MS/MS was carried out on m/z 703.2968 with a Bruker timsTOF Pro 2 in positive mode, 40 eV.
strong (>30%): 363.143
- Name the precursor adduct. [2M+Na]+
- Exact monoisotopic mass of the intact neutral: 340.1535
- Which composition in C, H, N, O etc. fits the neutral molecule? C18H20N4O3
- For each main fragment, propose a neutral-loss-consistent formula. 363.143 C18H20N4NaO3+
